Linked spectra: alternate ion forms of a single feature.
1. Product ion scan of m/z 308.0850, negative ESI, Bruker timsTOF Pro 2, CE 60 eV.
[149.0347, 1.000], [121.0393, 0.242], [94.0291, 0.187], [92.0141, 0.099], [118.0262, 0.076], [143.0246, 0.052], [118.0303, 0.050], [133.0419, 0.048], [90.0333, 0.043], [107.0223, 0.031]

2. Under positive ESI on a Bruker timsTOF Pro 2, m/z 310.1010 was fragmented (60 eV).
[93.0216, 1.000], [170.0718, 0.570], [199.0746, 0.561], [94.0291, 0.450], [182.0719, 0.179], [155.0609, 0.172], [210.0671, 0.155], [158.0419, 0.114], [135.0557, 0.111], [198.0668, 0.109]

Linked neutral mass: 309.0923 from 308.0850 as [M-H]-, 309.0937 from 310.1010 as [M+H]+
1. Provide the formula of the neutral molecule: C14H13F2N3O3
2. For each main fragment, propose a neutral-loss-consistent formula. from the [M-H]- precursor, 149.0347 C7H5N2O2-; 121.0393 C6H5N2O-; 118.0303 C7H4NO-; 94.0291 C5H4NO-; 92.0141 C5H2NO-
3. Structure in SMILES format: Cc1ccc(NC(=O)c2cccc(OCC(F)F)n2)c(O)n1
